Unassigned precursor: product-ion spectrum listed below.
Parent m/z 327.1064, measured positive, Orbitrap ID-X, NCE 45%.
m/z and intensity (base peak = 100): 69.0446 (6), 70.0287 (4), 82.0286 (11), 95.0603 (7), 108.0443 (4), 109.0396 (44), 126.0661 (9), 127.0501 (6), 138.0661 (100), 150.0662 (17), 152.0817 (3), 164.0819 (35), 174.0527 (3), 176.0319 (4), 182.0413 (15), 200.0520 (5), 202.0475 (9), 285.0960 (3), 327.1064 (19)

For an [M+H]+ ion, the uncharged species has mass 327.1064 - 1.0073 = 326.0991 Da.
34 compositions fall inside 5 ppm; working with C14H13F3N4O2 (+0.2 ppm; RDBE 9).
Fragment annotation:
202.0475 C9H7F3NO+, loss of C5H7N3O
182.0413 C9H6F2NO+, loss of C5H8FN3O
164.0819 C8H10N3O+, loss of C6H4F3NO
150.0662 C7H8N3O+, loss of C7H6F3NO
138.0661 C6H8N3O+, loss of C8H6F3NO
126.0661 C5H8N3O+, loss of C9H6F3NO
109.0396 C5H5N2O+, loss of C9H9F3N2O
For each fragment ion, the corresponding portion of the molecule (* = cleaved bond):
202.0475 *CC(C*)Oc1ccnc(C(F)(F)F)c1
164.0819 *C1CN(c2nccc(OC)n2)C1
126.0661 *N(*)c1nccc(OC)n1
109.0396 *c1nccc(OC)n1
Final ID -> COc1ccnc(N2CC(Oc3ccnc(C(F)(F)F)c3)C2)n1 | C14H13F3N4O2
